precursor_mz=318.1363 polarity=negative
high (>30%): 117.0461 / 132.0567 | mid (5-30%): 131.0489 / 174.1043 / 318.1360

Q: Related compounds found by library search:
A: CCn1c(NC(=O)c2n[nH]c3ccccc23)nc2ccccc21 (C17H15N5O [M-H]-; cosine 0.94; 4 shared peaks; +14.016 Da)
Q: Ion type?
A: [M-H]-
Q: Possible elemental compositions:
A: C18H17N5O (+0.8 ppm), C15H18FN5O2 (-2.7 ppm), C10H21F4N5S (-5.6 ppm); 34 CHNOPSFCl formulas within 10 ppm
Q: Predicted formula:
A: C18H17N5O
Q: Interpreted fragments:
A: 174.1043 C10H12N3-; 132.0567 C7H6N3-; 117.0461 C7H5N2-
Q: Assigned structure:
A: CCCn1c(NC(=O)c2n[nH]c3ccccc23)nc2ccccc21
Q: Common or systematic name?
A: N-(1-propyl-1H-1,3-benzodiazol-2-yl)-1H-indazole-3-carboxamide
Q: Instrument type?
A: Bruker timsTOF Pro 2
Q: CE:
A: 20/40/60 eV combined
Q: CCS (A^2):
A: 179.3
